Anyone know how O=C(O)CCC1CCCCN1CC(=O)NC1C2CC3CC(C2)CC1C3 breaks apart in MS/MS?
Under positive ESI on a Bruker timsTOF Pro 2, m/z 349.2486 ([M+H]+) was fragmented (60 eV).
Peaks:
strong (>30%): 170.1182 [C9H16NO2+] 135.1174 [C10H15+] 107.0861 [C8H11+] 93.0707 [C7H9+] 79.0551 [C6H7+]
medium (5-30%): 152.1077 [C9H14NO+] 140.1078 [C8H14NO+] 124.1126 [C8H14N+] 123.0811 [C8H11O+] 98.0976 [C6H12N+] 95.0866 [C7H11+] 91.0551 [C7H7+] 84.0815 [C5H10N+] 81.0708 [C6H9+] 77.0395 [C6H5+]
weak (<5%): 134.0966 [C9H12N+] 105.0709 [C8H9+] 67.0555 [C5H7+]
Collision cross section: 192.4
